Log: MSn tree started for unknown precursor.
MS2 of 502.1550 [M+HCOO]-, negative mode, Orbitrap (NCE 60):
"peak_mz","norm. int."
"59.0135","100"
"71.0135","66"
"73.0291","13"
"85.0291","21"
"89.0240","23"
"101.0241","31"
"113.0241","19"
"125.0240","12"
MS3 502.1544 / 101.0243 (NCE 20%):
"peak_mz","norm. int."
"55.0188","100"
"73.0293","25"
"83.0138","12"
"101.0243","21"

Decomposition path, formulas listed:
C21H28NO13-, minus C17H23NO10 gives C4H5O3-
What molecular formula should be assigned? C20H27NO11. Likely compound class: Organic oxygen compounds > Organooxygen compounds > Carbohydrates and carbohydrate conjugates. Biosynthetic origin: Amino acids and Peptides; Amino acid glycosides; Cyanogenic glycosides. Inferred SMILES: OC1C(COC2OC(CO)C(O)C(O)C2O)OC(OC(C#N)c2ccccc2)C(O)C1O.
